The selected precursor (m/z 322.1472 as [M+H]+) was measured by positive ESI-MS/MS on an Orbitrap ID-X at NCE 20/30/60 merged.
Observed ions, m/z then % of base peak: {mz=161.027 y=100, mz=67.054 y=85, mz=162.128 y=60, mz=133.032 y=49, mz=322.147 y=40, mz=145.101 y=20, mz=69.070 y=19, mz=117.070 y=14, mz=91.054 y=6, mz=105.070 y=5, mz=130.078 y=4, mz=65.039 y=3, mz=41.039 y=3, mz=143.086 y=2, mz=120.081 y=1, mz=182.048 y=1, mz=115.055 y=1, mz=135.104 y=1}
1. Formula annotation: C17H23NO3S
2. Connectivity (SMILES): CC1(C)c2ccccc2CCN1C(=O)C1CCS(=O)(=O)CC1
